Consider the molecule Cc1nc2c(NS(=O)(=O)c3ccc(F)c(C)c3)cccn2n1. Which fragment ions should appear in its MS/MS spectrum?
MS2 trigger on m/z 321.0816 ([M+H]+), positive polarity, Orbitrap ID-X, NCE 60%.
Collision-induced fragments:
m/z 80.0365 / 86; 107.0474 / 145; 119.0474 / 25; 147.0662 / 66; 148.0739 / 1000
